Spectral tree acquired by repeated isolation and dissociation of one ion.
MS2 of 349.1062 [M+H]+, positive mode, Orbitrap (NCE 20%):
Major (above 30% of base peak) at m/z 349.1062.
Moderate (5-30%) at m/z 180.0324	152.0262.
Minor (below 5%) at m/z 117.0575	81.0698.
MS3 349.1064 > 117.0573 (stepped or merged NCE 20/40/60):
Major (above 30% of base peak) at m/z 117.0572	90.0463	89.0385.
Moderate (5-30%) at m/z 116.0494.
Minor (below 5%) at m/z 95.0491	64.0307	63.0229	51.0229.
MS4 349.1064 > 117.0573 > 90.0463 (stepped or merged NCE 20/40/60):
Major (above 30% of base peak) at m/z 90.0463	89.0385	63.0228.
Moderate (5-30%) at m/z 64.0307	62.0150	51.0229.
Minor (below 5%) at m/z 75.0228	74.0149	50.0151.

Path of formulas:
C16H18ClN4O3+ -(C8H11ClN3O3)-> C8H7N+ -(CHN)-> C7H6+
Formula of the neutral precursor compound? C16H17ClN4O3. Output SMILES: O=C(NC1CCC(C(=O)O)CC1)c1cnnn1-c1ccccc1Cl.
